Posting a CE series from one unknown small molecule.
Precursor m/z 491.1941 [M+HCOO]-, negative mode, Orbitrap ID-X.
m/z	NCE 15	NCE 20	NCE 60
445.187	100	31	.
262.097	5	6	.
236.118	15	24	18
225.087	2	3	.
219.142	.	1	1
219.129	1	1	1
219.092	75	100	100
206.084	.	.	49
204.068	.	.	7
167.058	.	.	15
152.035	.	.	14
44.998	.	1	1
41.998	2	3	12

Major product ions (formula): 445.187 C25H25N4O4-, 236.118 C15H14N3-, 41.998 CNO-. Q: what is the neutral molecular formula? C25H26N4O4. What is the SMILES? COc1cc(NC(=O)NCC(c2cccnc2)c2c[nH]c3ccccc23)cc(OC)c1OC. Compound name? 1-[2-(1H-INDOL-3-YL)-2-(PYRIDIN-3-YL)ETHYL]-3-(3,4,5-TRIMETHOXYPHENYL)UREA.
